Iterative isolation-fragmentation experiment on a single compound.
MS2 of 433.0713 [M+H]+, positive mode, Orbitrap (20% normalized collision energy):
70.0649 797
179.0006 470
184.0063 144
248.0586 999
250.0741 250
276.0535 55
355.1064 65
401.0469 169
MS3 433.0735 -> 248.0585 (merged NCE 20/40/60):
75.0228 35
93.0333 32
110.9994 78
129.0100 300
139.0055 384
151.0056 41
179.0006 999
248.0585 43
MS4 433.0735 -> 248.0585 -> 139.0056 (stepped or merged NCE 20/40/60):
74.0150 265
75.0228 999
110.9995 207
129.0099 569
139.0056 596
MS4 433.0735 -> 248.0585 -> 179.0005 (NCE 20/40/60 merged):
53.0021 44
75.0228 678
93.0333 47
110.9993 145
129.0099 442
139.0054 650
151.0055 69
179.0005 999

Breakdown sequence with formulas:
C19H18ClN4O4S+ -(C7H7NO3S)-> C12H11ClN3O+ -(C4H7N)-> C8H4ClN2O+
1. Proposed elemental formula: C19H17ClN4O4S
2. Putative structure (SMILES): COC(=O)c1sccc1NC(=O)N1CCCC1c1nc(-c2cccc(Cl)c2)no1
3. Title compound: METHYL 3-({2-[3-(3-CHLOROPHENYL)-1,2,4-OXADIAZOL-5-YL]PYRROLIDINE-1-CARBONYL}AMINO)THIOPHENE-2-CARBOXYLATE
